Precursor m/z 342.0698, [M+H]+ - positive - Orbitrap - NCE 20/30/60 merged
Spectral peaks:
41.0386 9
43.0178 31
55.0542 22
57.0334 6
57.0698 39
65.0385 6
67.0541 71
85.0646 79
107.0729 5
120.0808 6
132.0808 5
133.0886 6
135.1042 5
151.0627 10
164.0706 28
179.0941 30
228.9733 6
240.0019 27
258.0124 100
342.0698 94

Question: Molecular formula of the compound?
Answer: C15H20BrNO3
Question: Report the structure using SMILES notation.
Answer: CCN(c1cc(Br)cc(C(=O)O)c1C)C1CCOCC1
